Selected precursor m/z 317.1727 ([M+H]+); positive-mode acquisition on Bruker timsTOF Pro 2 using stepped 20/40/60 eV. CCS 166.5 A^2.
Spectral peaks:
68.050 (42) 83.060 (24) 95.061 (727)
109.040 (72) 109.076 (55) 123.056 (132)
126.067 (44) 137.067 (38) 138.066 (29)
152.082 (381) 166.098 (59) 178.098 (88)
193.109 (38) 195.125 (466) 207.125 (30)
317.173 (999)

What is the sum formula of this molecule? C15H20N6O2
Which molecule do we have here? 1-[4-(4-methoxypyrimidin-2-yl)piperazin-1-yl]-2-(4-methyl-1H-pyrazol-1-yl)ethan-1-one
Elucidated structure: COc1ccnc(N2CCN(C(=O)Cn3cc(C)cn3)CC2)n1
